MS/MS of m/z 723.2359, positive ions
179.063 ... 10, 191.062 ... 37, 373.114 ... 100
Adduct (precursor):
[2M+Na]+
If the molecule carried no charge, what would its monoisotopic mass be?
350.1235
Formula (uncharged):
C16H22N4OS2
Elemental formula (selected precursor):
C32H44N8NaO2S4+
Which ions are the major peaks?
191.062 C8H12N2NaS+; 179.063 C9H11N2S+
Count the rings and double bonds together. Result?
8
Name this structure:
3-(5-tert-butyl-1,3-thiazol-2-yl)-1-[1-(1,3-thiazol-2-yl)cyclopentyl]urea
Propose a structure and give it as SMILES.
CC(C)(C)c1cnc(NC(=O)NC2(c3nccs3)CCCC2)s1
MS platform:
Bruker timsTOF Pro 2
Energy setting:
20/40/60 eV combined
Collision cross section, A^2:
286.6
